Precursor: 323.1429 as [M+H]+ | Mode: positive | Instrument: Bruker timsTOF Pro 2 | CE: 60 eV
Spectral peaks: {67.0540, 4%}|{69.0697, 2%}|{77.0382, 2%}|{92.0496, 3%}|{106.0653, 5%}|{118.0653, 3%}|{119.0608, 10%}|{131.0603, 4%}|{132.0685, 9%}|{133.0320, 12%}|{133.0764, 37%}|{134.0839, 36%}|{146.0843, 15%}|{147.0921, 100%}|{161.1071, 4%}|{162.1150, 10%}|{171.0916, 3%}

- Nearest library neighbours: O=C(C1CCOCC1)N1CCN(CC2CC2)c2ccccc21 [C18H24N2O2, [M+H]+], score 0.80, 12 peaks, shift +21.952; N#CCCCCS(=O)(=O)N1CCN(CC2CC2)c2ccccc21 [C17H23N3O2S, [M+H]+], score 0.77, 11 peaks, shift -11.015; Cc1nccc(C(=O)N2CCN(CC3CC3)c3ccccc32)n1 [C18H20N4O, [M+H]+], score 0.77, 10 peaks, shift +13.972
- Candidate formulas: C16H20ClFN4 (-1.3 ppm), C16H22N2O3S (+1.6 ppm), C13H23FN2O4S (-2.0 ppm), C14H27O4PS (-3.5 ppm), C11H22F4N2O2S (+5.6 ppm); 45 CHNOPSFCl formulas within 10 ppm
- Which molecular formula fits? C16H22N2O3S
- Fragment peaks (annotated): 147.0921 C9H11N2+, 146.0843 C9H10N2+, 134.0839 C8H10N2+, 133.0764 C8H9N2+, 133.0320 C5H9O2S+
- Putative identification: 3-[2-(4-ethyl-1,2,3,4-tetrahydroquinoxalin-1-yl)-2-oxoethyl]-1lambda6-thiolane-1,1-dione
- Please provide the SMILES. CCN1CCN(C(=O)CC2CCS(=O)(=O)C2)c2ccccc21
